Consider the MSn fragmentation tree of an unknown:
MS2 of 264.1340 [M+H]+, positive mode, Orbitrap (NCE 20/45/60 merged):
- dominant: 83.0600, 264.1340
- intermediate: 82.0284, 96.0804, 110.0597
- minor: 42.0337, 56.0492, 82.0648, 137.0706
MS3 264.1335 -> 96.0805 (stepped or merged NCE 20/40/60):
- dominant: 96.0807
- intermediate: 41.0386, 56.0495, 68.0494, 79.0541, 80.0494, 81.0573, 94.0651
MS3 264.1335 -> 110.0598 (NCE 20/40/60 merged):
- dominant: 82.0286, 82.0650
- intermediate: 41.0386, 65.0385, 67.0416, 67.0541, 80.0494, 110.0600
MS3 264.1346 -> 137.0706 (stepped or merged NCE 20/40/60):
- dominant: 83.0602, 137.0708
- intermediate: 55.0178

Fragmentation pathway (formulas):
C13H18N3O3+ -(C7H8N2O3)-> C6H10N+
C13H18N3O3+ -(C7H10N2O2)-> C6H8NO+
C13H18N3O3+ -(C6H9NO2)-> C7H9N2O+
Formula	C13H17N3O3
Smiles	Cn1cncc1C1C(C(=O)O)CCC(=O)N1C1CC1
